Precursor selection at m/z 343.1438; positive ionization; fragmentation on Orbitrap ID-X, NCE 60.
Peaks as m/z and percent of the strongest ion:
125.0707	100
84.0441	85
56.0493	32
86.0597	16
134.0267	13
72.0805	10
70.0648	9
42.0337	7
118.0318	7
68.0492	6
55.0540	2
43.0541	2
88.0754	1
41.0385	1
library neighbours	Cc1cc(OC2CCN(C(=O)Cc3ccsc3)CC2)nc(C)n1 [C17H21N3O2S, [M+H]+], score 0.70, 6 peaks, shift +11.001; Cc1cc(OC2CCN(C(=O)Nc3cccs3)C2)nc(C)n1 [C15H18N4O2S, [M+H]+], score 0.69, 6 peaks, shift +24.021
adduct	[M+H]+
formula	C14H22N4O4S
diagnostic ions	70.0648 = pyrrolinium (proline/pyrrolidine immonium)
groups	sulfonamide, morpholine, pyrrolidine, pyrimidine
smiles	O(c1cc(C)nc(C)n1)C1CCN(S(=O)(=O)N2CCOCC2)C1
name	4-({3-[(2,6-dimethylpyrimidin-4-yl)oxy]pyrrolidin-1-yl}sulfonyl)morpholine
